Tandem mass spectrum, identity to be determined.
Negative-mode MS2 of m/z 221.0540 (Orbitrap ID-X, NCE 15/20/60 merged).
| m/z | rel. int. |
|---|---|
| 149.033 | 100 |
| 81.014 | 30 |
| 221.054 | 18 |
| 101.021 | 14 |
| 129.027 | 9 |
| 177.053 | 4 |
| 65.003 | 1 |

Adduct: [M-H]-
Formula: C8H9F3N2O2
Smiles: Cc1cc(C(F)(F)F)nn1CCC(=O)O
